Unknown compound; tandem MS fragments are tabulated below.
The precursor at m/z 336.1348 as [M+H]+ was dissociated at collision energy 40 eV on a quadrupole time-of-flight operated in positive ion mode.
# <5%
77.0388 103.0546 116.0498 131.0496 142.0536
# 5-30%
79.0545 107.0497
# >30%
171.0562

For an [M+H]+ ion, the uncharged species has mass 336.1348 - 1.0073 = 335.1275 Da.
58 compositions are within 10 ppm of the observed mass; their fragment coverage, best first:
C12H17N9OS -0.5 ppm, 100%
C19H17N3O3 +1.6 ppm, 100%
C16H18FN3O4 -1.8 ppm, 100%
C9H15F2N9O3 +2.8 ppm, 100%
Candidate C19H17N3O3 preferred (+1.6 ppm, RDBE 13); candidates such as C12H17N9OS achieve the same coverage only with more heteroatom kinds.
The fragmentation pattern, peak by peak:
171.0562 C10H7N2O+, loss of C9H11NO2
131.0496 C9H7O+, loss of C10H11N3O2
79.0545 C6H7+, loss of C13H11N3O3
Assign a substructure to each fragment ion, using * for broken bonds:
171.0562 *C(=O)c1ccn(-c2ccccc2)n1
131.0496 *C(=O)CC(*)c1ccccc1
Formula C19H17N3O3 - structure O=C(O)CC(NC(=O)c1ccn(-c2ccccc2)n1)c1ccccc1.
Isomeric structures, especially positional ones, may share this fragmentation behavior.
